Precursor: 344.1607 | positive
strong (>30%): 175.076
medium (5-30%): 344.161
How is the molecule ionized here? [M+H]+
Neutral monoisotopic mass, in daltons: 343.1532
Formula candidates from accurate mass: C18H21N3O4 (+0.6 ppm), C16H26NO5P (-4.2 ppm), C9H26N7O3PS (-6.2 ppm); 52 CHNOPSFCl formulas within 10 ppm
Determine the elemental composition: C18H21N3O4
From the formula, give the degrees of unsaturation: 10
In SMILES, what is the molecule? C1OCC(Oc2cn[nH]c2)C1NC(=O)c1ccc(OC)c(C2CC2)c1
Instrument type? Bruker timsTOF Pro 2
Collision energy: 20 eV
CCS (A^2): 181.6
